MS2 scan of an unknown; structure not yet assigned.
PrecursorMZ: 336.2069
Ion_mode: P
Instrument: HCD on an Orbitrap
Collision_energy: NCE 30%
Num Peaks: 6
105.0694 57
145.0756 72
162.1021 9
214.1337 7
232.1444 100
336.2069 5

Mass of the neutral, [M+H]+ basis: 336.2069 - 1.0073 = 335.1996 Da
Neutral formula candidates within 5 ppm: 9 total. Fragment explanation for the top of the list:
C21H25N3O -0.4 ppm, 100%
C11H23F2N9O +0.8 ppm, 67%
C8H24F3N9O2 -2.6 ppm, 44%
C18H26FN3O2 -3.8 ppm, 100%
C14H22FN9 +4.2 ppm, 59%
Equal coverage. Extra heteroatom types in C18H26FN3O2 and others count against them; C21H25N3O stands (-0.4 ppm, RDBE 11).
What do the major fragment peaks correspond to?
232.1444 C13H18N3O+, loss of C8H8
214.1337 C13H16N3+, loss of C8H10O
162.1021 C9H12N3+, loss of C12H14O
145.0756 C9H9N2+, loss of C12H17NO
105.0694 C8H9+, loss of C13H17N3O
Substructures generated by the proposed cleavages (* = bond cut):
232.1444 *n1c(CCNC(=O)C(C)C)nc2ccccc21
162.1021 *NCCc1nc2ccccc2n1*
105.0694 *C(C)c1ccccc1
Verdict: CC(C)C(=O)NCCc1nc2ccccc2n1C(C)c1ccccc1 (formula C21H25N3O).
